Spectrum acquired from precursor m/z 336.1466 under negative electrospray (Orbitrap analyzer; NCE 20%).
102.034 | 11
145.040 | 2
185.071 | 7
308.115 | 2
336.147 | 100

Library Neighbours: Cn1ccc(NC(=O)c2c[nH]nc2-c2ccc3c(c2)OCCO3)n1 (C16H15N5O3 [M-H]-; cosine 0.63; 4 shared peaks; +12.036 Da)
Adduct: [M-H]-
Formula: C18H19N5O2
Precursor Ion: C18H18N5O2-
Groups: amide; nitrile; benzene ring; pyrrolidine
Name: 4-CYANO-N-[1-(3-ETHOXYPYRAZIN-2-YL)PYRROLIDIN-3-YL]BENZAMIDE
Smiles: c1cc(C(=O)NC2CCN(c3nccnc3OCC)C2)ccc1C#N
